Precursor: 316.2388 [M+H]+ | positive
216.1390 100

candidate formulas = C19H29N3O (+1.5 ppm), C16H30FN3O2 (-2.2 ppm), C17H34NO2P (-3.8 ppm), C12H26FN9 (+6.4 ppm), C16H33N3OS (-9.2 ppm); 8 CHNOPSFCl formulas within 10 ppm
formula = C19H29N3O
groups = amide, tertiary amine, aniline nitrogen, benzene ring, piperazine
smiles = CC1CCC(Nc2ccc(C(=O)N3CCN(C)CC3)cc2)CC1
name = N-(4-methylcyclohexyl)-4-(4-methylpiperazine-1-carbonyl)aniline
instrument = Bruker timsTOF Pro 2
collision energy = 20 eV
ccs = 188.1
